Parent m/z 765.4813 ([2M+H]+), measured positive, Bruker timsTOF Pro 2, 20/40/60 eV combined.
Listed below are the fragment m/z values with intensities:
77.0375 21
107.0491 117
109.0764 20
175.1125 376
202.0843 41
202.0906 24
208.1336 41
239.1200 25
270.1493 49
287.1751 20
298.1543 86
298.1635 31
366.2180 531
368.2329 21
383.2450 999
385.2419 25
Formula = C22H30N4O2
Precursor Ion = C44H61N8O4+
Fragments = 383.2450 C22H31N4O2+, 366.2180 C22H28N3O2+, 175.1125 C12H15O+
Smiles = CCn1cc(C2NC(=O)CCC2NCc2cccc(OC3CCCC3)c2)cn1
